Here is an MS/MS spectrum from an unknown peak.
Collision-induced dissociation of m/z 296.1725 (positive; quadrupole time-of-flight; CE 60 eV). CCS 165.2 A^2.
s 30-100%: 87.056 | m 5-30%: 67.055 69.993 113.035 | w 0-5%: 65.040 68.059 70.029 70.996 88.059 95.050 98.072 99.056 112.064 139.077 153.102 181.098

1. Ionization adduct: [M+H]+
2. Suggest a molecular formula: C13H21N5O3
3. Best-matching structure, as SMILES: CCc1nncn1CCNC(=O)NC1CCC(C(=O)O)C1
4. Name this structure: rac-(1R,3S)-3-({[2-(3-ethyl-4H-1,2,4-triazol-4-yl)ethyl]carbamoyl}amino)cyclopentane-1-carboxylic acid
